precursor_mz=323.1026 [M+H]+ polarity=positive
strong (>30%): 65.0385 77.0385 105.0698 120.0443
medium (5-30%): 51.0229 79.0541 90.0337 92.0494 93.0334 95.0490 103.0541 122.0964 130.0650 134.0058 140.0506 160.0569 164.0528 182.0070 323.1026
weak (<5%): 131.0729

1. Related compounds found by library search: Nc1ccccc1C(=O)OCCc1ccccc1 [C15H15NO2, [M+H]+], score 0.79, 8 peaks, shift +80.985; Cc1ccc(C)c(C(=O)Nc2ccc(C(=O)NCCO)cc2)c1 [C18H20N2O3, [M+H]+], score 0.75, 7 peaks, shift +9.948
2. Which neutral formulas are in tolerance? C16H16F2N2OS (+0.6 ppm), C13H15ClN6O2 (+2.6 ppm), C9H20ClFN2O7 (+3.2 ppm), C13H14F4N2O3 (+3.9 ppm), C11H16F6N2S (+4.6 ppm); 33 CHNOPSFCl formulas within 5 ppm
3. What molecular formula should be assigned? C16H16F2N2OS
4. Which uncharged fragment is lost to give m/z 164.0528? C7H7F2NO
5. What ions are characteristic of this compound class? 77.0385 = phenyl
6. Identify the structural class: Benzenoids > Benzene and substituted derivatives > N-phenylthioureas
7. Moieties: aniline nitrogen, benzene ring
8. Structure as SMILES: FC(F)Oc1ccccc1NC(=S)NCCc1ccccc1
9. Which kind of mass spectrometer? Orbitrap ID-X, MSn scans merged into one pseudo-MS2
10. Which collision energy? NCE 20/30/40/60 merged
